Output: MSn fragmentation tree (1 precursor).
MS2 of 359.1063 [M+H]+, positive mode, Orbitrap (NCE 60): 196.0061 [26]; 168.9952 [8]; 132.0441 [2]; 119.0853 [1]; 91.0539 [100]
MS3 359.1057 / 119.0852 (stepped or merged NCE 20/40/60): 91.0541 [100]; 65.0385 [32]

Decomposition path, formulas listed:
C18H19N2O4S+, minus C9H8N2O4S gives C9H11+
Neutral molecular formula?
C18H18N2O4S
Predicted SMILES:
CC(Cc1ccccc1)NC(=O)CN1C(=O)c2ccccc2S1(=O)=O
